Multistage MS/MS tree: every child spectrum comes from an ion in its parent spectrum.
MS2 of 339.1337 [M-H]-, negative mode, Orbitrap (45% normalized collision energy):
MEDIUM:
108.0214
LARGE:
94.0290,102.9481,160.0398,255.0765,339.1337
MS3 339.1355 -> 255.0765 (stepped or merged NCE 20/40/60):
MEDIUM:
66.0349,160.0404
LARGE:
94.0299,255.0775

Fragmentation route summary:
C19H19N2O4- -(C5H8O)-> C14H11N2O3-
FORMULA	C19H20N2O4
SMILES	COc1ccc(OCC(=O)Nc2ccc(N3CCCC3=O)cc2)cc1
